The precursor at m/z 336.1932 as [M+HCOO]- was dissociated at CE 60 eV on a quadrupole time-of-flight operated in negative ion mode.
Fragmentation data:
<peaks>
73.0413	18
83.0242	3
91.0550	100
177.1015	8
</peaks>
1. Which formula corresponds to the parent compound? C16H25N3O2
2. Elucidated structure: CC(C)C(C)NC(=O)NCC(=O)NCCc1ccccc1
